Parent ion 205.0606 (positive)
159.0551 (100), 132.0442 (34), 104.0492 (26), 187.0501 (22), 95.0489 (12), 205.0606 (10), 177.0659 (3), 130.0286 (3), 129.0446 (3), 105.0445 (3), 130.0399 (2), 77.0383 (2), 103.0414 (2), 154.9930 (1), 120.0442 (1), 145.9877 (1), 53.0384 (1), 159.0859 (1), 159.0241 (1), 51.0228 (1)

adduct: [M+H]+
formula: C10H8N2O3
groups: carboxylic acid, benzene ring
smiles: O=C(O)Cn1ncc2ccccc2c1=O
instrument: Orbitrap ID-X
collision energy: merged NCE 15/20/60
